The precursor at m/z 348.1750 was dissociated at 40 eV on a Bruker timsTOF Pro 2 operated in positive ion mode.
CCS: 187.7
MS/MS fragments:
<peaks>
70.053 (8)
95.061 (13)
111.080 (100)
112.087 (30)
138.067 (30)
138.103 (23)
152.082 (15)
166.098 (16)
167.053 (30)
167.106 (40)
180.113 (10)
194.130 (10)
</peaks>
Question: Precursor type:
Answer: [M+H]+
Question: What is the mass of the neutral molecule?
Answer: 347.1667
Question: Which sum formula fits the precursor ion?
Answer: C18H26N3O2S+
Question: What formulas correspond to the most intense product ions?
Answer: 167.053 C9H11OS+; 138.067 C6H8N3O+; 112.087 C5H10N3+
Question: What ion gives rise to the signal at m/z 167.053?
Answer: C9H11OS+
Question: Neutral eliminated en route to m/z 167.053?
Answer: C9H15N3O
Question: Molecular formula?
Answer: C18H25N3O2S
Question: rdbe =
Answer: 8
Question: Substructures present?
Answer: amide; methoxy; thioether; benzene ring; pyrazole
Question: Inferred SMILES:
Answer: COc1ccc(SC(C)C(=O)Nc2c(C)nn(C(C)C)c2C)cc1
